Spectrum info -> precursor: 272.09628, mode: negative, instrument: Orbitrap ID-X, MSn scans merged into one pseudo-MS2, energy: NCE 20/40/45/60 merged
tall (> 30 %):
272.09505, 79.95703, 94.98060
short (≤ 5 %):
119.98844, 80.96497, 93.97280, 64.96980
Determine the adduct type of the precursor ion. [M-H]-
Can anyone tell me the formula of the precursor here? C12H18NO4S-
What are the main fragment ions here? 94.98060 CH3O3S-, 79.95703 O3S-
m/z 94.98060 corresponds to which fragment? CH3O3S-
Which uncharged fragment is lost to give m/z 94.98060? C11H15NO
Are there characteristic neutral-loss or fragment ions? 79.95703 = SO3 radical anion
Which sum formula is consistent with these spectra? C12H19NO4S
Determine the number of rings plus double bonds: 4
Any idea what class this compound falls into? Benzenoids > Benzene and substituted derivatives > Toluenes
Putative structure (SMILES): CCN(CC(O)CS(=O)(=O)O)c1cccc(C)c1
